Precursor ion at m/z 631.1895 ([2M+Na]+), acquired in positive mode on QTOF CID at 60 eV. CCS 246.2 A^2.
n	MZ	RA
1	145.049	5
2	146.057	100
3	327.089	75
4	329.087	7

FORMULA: C14H16N4O2S
GROUPS: sulfonamide; benzene ring
NAME: 4-(2,3-dihydro-1H-indene-5-sulfonyl)-4H,5H,6H,7H-[1,2,4]triazolo[1,5-a]pyrimidine
SMILES: O=S(=O)(c1ccc2c(c1)CCC2)N1CCCn2ncnc21
